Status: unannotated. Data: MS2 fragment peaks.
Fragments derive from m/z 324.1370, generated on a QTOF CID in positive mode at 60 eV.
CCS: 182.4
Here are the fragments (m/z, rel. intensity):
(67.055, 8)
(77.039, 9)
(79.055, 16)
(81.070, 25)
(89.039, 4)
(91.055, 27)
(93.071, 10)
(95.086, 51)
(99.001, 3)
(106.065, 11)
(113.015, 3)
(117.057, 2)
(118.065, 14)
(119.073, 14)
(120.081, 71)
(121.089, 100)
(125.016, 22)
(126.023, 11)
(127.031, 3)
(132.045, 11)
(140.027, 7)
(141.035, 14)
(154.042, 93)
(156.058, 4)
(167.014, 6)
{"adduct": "[M+H]+", "formula": "C17H22ClNO3", "name": "4-{[(3-chloro-4-methylphenyl)(methyl)carbamoyl]methyl}cyclohexane-1-carboxylic acid", "smiles": "Cc1ccc(N(C)C(=O)CC2CCC(C(=O)O)CC2)cc1Cl"}
